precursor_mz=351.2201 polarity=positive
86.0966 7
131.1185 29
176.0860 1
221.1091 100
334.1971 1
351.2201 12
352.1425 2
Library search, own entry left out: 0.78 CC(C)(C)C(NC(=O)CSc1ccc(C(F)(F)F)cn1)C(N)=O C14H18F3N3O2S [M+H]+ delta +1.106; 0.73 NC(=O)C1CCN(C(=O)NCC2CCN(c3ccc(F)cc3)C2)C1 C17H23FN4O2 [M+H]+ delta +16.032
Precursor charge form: [M+H]+
Based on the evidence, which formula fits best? C18H27FN4O2
Give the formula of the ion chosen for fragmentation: C18H28FN4O2+
Deduced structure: CC(C)(C)C(NC(=O)NCC1CCN(c2ccc(F)cc2)C1)C(N)=O
Instrument: Bruker timsTOF Pro 2
Which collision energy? 20 eV
Collision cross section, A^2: 182.3
